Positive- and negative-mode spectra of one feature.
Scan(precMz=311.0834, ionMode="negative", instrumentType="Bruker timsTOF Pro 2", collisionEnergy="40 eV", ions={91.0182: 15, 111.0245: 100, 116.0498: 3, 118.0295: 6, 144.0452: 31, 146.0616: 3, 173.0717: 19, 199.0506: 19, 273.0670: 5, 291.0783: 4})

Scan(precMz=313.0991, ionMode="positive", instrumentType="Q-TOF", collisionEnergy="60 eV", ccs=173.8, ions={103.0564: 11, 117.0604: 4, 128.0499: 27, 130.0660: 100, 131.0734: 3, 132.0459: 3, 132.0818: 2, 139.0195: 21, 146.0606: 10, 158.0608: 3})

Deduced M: 312.0907 from 311.0834 as [M-H]-, 312.0918 from 313.0991 as [M+H]+.
FORMULA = C17H13FN2O3
FRAGMENTS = from the [M-H]- precursor, 199.0506 C11H7N2O2-; 173.0717 C10H9N2O-; 144.0452 C9H6NO-; 118.0295 C7H4NO-; 91.0182 C6H3O-
NAME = 2-fluoro-6-hydroxy-N-[(2-oxo-1,2-dihydroquinolin-4-yl)methyl]benzamide
SMILES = c1(F)cccc(O)c1C(=O)NCc1cc(=O)[nH]c2ccccc12
